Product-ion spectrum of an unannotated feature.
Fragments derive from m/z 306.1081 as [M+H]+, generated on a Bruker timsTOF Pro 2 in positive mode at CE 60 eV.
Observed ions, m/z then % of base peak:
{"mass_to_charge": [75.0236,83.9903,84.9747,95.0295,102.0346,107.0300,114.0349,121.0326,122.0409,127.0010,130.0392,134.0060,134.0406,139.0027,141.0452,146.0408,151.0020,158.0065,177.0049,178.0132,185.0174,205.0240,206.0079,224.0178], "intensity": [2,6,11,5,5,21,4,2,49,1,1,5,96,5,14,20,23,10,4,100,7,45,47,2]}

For [M+H]+ the neutral molecule weighs 306.1081 - 1.0073 = 305.1008.
Of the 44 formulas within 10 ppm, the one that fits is C15H16FN3OS (+3.3 ppm, RDBE 9).
Here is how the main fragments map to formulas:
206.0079 C10H5FNOS+, loss of C5H12N2
205.0240 C10H6FN2S+, loss of C5H11NO
178.0132 C9H5FNS+, loss of C6H12N2O
95.0295 C6H4F+, loss of C9H13N3OS
83.9903 C3H2NS+, loss of C12H15FN2O
Which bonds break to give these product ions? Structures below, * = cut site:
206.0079 *C(=O)c1csc(-c2ccccc2F)n1
178.0132 *c1csc(-c2ccccc2F)n1
95.0295 *c1ccccc1F
83.9903 *c1csc(*)n1
The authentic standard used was 1-[2-(2-fluorophenyl)-1,3-thiazole-4-carbonyl]-3-methylpiperazine, C15H16FN3OS, SMILES CC1CN(C(=O)c2csc(-c3ccccc3F)n2)CCN1.
Caveat: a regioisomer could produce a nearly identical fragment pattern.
